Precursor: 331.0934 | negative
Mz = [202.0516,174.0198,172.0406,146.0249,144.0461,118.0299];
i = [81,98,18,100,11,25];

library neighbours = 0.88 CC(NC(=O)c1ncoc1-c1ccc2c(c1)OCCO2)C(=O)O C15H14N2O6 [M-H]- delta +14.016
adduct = [M-H]-
neutral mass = 332.1008
candidate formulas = C16H16N2O6 (-0.5 ppm), C15H22FO3PS (-1.4 ppm), C17H14F6 (+2.1 ppm), C10H14F2N8OS (+8.3 ppm); 80 CHNOPSFCl formulas within 10 ppm
formula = C16H16N2O6
fragments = 202.0516 C11H8NO3-, 174.0198 C9H4NO3-, 172.0406 C10H6NO2-, 146.0249 C8H4NO2-, 144.0461 C9H6NO-
smiles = CN(CCC(=O)O)C(=O)c1ncoc1-c1ccc2c(c1)OCCO2
instrument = Bruker timsTOF Pro 2
collision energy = 40 eV
ccs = 172.4
